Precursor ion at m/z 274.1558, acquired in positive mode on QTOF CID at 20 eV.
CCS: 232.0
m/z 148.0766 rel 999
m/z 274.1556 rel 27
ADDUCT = [M+H]+
NEUTRAL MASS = 273.1477
FORMULA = C15H19N3O2
PRECURSOR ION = C15H20N3O2+
FRAGMENTS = 148.0766 C9H10NO+
SMILES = CC(C)(C)c1nnc(CN2CCOc3ccccc32)o1
